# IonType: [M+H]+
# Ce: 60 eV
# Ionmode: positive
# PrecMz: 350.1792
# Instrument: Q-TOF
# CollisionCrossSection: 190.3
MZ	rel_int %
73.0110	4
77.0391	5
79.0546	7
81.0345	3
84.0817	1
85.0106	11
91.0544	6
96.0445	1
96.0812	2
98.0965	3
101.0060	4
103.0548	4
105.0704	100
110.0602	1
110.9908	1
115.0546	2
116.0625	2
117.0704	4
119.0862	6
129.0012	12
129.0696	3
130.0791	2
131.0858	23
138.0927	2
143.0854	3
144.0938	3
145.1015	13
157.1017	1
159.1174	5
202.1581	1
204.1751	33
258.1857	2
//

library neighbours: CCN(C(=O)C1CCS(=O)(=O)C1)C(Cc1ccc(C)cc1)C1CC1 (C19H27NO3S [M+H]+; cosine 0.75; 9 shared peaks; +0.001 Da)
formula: C19H27NO3S
diagnostic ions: 91.0544 = benzyl/tropylium, 77.0391 = phenyl
groups: amide, sulfone, benzene ring, piperidine
smiles: Cc1ccc(CCC2CCN(C(=O)C3CCS(=O)(=O)C3)CC2)cc1
